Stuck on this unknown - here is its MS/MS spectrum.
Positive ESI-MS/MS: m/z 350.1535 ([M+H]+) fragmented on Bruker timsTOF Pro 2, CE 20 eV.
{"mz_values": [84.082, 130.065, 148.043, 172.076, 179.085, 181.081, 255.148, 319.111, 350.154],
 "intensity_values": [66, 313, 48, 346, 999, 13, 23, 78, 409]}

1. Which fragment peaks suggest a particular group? 84.082 = tetrahydropyridinium (piperidine type)
2. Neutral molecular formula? C17H23N3O3S
3. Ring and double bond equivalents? 8
4. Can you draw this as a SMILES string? CNS(=O)(=O)C1CCCN(C(=O)CCc2ccc3[nH]ccc3c2)C1
